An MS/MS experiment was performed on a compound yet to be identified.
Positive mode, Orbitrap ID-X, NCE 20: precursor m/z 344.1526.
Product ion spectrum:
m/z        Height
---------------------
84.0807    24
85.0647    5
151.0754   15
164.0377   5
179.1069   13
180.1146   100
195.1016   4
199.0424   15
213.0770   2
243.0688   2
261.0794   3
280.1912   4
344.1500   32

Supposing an [M+H]+ ion, M works out to 344.1526 - 1.0073 = 343.1453 Da.
Exam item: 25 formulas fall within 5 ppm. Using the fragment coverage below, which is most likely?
C16H25NO5S -0.1 ppm, 99%
C14H19F2N5O3 -0.8 ppm, 96%
C18H22N3O2P +1.0 ppm, 94%
C15H23FN3O3P -2.3 ppm, 86%
C17H18FN5O2 +2.5 ppm, 83%
C14H19F2N5O3 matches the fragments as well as C16H25NO5S; still, the formula is C16H25NO5S (-0.1 ppm, RDBE 5).
Consistent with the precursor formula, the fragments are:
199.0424 C9H11O3S+, loss of C7H15NO2
180.1146 C11H16O2+, loss of C5H10NO3S
179.1069 C11H15O2+, loss of C5H11NO3S
164.0377 C5H10NO3S+, loss of C11H16O2
151.0754 C9H11O2+, loss of C7H15NO3S
85.0647 C5H9O+, loss of C11H17NO4S
84.0807 C5H10N+, loss of C11H16O5S
Possible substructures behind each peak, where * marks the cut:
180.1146 *c1cc(OCC)c(C)cc1OCC
179.1069 *c1cc(OCC)c(C)cc1OCC
164.0377 *S(=O)(=O)NCC1CCCO1
85.0647 *CC1CCCO1
Output: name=2,5-diethoxy-4-methyl-N-[(oxolan-2-yl)methyl]benzene-1-sulfonamide; formula=C16H25NO5S; smiles=CCOc1cc(S(=O)(=O)NCC2CCCO2)c(OCC)cc1C
